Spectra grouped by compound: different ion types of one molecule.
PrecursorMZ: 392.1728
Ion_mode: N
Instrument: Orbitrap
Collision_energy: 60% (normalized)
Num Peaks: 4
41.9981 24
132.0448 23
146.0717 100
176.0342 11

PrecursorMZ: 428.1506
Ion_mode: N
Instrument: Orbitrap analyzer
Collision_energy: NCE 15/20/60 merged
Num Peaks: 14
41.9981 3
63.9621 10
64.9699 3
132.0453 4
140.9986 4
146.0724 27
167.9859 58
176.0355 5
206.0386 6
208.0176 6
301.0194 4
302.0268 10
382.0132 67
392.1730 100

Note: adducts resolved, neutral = 393.1801 from 392.1728 as [M-H]-, 393.1812 from 428.1506 as [M+Cl]-.
- Neutral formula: C21H23N5O3
- Note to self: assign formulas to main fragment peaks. from the [M+Cl]- precursor, 392.1730 C21H22N5O3-, 146.0724 C8H8N3-, 140.9986 C9HO2-, 132.0453 C8H6NO-, 41.9981 CNO-
- Compound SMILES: Cc1c(NC(=O)c2cnc3c(c2)c(C)nn3C)cccc1C(=O)N1CCOCC1
